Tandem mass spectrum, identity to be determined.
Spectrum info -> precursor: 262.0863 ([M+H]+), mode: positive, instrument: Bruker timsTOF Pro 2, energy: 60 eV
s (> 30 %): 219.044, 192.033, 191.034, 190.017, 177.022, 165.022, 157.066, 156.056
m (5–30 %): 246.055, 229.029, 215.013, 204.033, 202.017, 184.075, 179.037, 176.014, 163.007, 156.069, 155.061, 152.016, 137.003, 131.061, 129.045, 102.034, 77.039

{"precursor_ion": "C12H13ClN5+", "fragments": "246.055 C11H9ClN5+, 229.029 C11H6ClN4+, 165.022 C8H6ClN2+, 163.007 C8H4ClN2+, 152.016 C7H5ClN2+, 131.061 C8H7N2+, 129.045 C8H5N2+, 77.039 C6H5+", "formula": "C12H12ClN5", "rdbe": "9", "name": "4-(7-chloro-1-methyl-1H-1,3-benzodiazol-2-yl)-1-methyl-1H-pyrazol-5-amine", "smiles": "c1ccc2nc(-c3cnn(C)c3N)n(C)c2c1Cl"}
